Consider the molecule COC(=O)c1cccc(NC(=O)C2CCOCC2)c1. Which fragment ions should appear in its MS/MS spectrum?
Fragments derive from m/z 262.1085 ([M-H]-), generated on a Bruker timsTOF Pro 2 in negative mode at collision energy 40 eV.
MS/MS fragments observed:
91.042 853
135.033 999 C7H5NO2-
150.056 784 C8H8NO2-
262.107 72 C14H16NO4-
CCS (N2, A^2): 188.7
